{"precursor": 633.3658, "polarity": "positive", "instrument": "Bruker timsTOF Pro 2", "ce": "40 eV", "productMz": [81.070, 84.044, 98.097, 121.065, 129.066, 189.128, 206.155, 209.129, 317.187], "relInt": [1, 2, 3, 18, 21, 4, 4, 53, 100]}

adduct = [2M+H]+
formula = C18H24N2O3
fragments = 317.187 C18H25N2O3+; 209.129 C11H17N2O2+; 189.128 C13H17O+; 129.066 C5H9N2O2+; 121.065 C8H9O+
smiles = COc1ccccc1C1(CNC(=O)C2CCC(=O)N2)CCCC1
name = N-{[1-(2-methoxyphenyl)cyclopentyl]methyl}-5-oxopyrrolidine-2-carboxamide
